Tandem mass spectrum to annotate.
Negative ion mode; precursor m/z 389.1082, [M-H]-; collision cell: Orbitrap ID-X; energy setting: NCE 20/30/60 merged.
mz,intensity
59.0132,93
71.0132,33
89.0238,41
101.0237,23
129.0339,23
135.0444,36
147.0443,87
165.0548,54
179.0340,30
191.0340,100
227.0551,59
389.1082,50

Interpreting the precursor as [M-H]- gives M = 389.1082 + 1.0073, i.e. 390.1155 Da.
Even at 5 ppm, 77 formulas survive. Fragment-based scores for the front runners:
C15H17F3N4O5 +1.0 ppm, 100%
C13H14N10O5 +1.6 ppm, 100%
C17H23FO7S +1.6 ppm, 100%
C16H22O11 -1.9 ppm, 100%
Result: C16H22O11 (-1.9 ppm, RDBE 6). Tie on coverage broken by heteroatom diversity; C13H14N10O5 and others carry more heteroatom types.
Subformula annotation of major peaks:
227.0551 C10H11O6-, loss of an anhydrohexose (C6H10O5)
191.0340 C10H7O4-, loss of C6H14O7
179.0340 C9H7O4-, loss of C7H14O7
165.0548 C9H9O3-, loss of C7H12O8
147.0443 C9H7O2-, loss of C7H14O9
135.0444 C8H7O2-, loss of C8H14O9
89.0238 C3H5O3-, loss of C13H16O8
71.0132 C3H3O2-, loss of C13H18O9
59.0132 C2H3O2-, loss of C14H18O9; acetate or sugar cross-ring ion
NPClassifier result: Terpenoids > Monoterpenoids > Iridoids monoterpenoids
Reported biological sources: Pyrola elliptica, Galium mollugo and 18 more
Answer: Monotropein; C16H22O11; O=C(O)C1=COC(OC2OC(CO)C(O)C(O)C2O)C2C1C=CC2(O)CO
